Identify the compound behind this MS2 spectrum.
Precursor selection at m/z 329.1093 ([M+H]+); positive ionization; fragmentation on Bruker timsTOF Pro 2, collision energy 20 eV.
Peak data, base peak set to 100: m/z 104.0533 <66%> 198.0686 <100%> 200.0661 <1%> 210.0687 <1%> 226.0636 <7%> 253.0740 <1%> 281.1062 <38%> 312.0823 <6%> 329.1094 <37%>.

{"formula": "C15H21ClN2O2S", "smiles": "CSCCC(N)C(=O)N1CCOC(c2ccccc2Cl)C1"}
